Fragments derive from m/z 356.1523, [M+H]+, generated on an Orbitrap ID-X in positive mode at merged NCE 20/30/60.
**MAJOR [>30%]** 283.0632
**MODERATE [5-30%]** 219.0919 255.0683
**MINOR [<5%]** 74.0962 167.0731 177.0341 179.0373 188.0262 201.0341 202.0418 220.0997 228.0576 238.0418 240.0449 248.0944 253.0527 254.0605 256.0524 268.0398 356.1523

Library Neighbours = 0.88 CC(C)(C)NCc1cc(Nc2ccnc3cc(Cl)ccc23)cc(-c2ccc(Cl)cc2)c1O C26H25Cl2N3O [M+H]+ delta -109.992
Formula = C20H22ClN3O
Fragments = 283.0632 C16H12ClN2O+; 255.0683 C15H12ClN2+; 238.0418 C15H9ClN+; 220.0997 C15H12N2+; 219.0919 C15H11N2+
Neutral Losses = C4H11N (diethylamine) to 283.0632
Class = Quinolines and derivatives / Aminoquinolines and derivatives
Groups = phenol; tertiary amine; aniline nitrogen; benzene ring; pyridine; aryl chloride
Smiles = CCN(CC)Cc1cc(Nc2ccnc3cc(Cl)ccc23)ccc1O
Name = amodiaquine
